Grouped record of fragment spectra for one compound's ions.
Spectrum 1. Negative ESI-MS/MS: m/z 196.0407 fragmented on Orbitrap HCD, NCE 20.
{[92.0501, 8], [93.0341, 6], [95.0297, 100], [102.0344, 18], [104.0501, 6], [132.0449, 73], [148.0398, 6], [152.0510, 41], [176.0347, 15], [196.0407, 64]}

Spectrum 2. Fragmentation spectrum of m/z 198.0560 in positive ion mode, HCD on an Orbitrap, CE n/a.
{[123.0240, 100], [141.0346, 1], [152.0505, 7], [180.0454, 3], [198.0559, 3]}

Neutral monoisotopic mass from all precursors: 197.0480 from 196.0407 as [M-H]-, 197.0487 from 198.0560 as [M+H]+.
Formula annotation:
C9H8FNO3
Major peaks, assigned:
from the [M-H]- precursor, 176.0347 C9H6NO3-, 152.0510 C8H7FNO-, 132.0449 C8H6NO-, 102.0344 C7H4N-, 95.0297 C6H4F-
Structure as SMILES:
O=C(O)CNC(=O)c1ccccc1F
